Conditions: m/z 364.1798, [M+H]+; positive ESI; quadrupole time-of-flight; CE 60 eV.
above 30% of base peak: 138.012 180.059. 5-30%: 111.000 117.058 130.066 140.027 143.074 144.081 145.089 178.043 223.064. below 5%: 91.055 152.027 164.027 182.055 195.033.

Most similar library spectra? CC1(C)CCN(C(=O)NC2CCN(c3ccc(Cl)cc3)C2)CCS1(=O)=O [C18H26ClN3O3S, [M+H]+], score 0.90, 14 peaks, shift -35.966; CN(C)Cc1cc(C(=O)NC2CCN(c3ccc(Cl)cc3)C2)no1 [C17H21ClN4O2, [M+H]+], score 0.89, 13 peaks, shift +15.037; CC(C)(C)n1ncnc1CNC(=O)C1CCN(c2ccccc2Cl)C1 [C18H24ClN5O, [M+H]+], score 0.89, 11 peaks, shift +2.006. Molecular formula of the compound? C19H26ClN3O2. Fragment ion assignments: 180.059 C10H11ClN+; 178.043 C10H9ClN+; 138.012 C7H5ClN+; 117.058 C8H7N+; 111.000 C6H4Cl+. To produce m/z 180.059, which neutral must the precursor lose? C9H16N2O2. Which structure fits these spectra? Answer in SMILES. C=C(C)C1OCCC1CNC(=O)NC1CCN(c2cccc(Cl)c2)C1.
